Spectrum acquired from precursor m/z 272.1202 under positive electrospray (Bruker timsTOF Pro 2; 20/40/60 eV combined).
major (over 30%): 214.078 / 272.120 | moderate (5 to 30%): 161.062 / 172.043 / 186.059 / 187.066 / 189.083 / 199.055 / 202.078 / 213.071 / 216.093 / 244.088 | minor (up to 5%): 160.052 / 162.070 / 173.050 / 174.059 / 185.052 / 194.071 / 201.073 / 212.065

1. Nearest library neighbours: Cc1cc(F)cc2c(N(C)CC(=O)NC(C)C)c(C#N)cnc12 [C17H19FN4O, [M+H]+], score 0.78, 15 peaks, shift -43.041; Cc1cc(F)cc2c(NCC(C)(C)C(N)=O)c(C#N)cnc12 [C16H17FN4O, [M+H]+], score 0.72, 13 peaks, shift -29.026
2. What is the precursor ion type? [M+H]+
3. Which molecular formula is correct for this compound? C15H14FN3O
4. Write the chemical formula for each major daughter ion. 244.088 C13H11FN3O+; 216.093 C12H11FN3+; 214.078 C12H9FN3+; 202.078 C11H9FN3+; 187.066 C11H8FN2+
5. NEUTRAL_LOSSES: C2H4 (ethylene) to 244.088
6. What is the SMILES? Cc1cc(F)cc2c(N3CCC(O)C3)c(C#N)cnc12
7. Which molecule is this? 6-fluoro-4-[(3R)-3-hydroxypyrrolidin-1-yl]-8-methylquinoline-3-carbonitrile
